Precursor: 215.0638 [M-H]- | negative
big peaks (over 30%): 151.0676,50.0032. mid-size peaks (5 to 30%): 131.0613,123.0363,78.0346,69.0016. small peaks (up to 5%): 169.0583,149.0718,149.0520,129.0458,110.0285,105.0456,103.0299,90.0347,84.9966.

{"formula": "C9H10F2N2O2", "fragments": "151.0676 C8H8FN2-, 131.0613 C8H7N2-, 123.0363 C6H4FN2-, 110.0285 C5H3FN2-, 105.0456 C6H5N2-", "groups": "carboxylic acid; imidazole", "smiles": "O=C(O)c1c(C(F)F)nc2n1CCCC2", "instrument": "Orbitrap ID-X", "collision_energy": "NCE 60"}
